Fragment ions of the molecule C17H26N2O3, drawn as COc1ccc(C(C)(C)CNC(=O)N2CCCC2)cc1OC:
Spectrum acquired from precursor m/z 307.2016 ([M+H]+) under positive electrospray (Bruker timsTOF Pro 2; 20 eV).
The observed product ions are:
Dominant [>30%]:
307.2029 [C17H27N2O3+], 193.1233 [C12H17O2+], 115.0877 [C5H11N2O+], 98.0610 [C5H8NO+]
Intermediate [5-30%]:
169.1347 [C9H17N2O+], 151.0763, 72.0821 [C4H10N+]
Minor [<5%]:
236.1292 [C13H18NO3+]
